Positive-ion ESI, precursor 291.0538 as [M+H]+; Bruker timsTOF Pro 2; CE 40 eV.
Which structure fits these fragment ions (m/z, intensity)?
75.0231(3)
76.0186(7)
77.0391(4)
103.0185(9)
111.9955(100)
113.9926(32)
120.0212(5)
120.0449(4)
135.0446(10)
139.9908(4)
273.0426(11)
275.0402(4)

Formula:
C14H11ClN2O3
Main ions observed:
273.0426 C14H10ClN2O2+; 135.0446 C8H7O2+; 111.9955 C5H3ClN+
SMILES:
c1(Cl)ccnc(C(=O)Nc2ccc(C(=O)OC)cc2)c1
